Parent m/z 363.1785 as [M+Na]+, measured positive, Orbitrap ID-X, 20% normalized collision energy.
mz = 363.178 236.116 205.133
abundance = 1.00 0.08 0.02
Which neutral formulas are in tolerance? C19H24N4O2 (-1.9 ppm), C14H24F4N4O (+1.9 ppm), C18H28O6 (+2.0 ppm), C16H30F2O3S (+2.7 ppm), C12H24N10S (-3.9 ppm); 19 CHNOPSFCl formulas within 5 ppm. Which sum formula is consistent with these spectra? C19H24N4O2. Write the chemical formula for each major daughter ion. 236.116 C13H15N3Na+. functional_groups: urea; pyridine; piperidine. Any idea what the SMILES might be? O=C(NCC1CCCO1)N1CCC(c2ccc3cccnc3n2)CC1.
